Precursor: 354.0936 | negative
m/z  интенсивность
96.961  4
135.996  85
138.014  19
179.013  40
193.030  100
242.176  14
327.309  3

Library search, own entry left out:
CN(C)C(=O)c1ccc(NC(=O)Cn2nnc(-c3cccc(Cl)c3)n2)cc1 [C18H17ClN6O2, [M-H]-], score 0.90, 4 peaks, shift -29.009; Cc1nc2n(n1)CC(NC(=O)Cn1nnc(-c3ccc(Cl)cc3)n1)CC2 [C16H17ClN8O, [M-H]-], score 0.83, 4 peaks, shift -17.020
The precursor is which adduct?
[M-H]-
What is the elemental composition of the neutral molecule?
C15H16ClF2N5O
Functional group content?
amide, benzene ring, aryl chloride
Which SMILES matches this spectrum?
O=C(Cn1nnc(-c2ccc(Cl)cc2)n1)NC1CCCC(F)(F)C1
MS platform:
Bruker timsTOF Pro 2
Energy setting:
20 eV
Collision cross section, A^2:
199.4
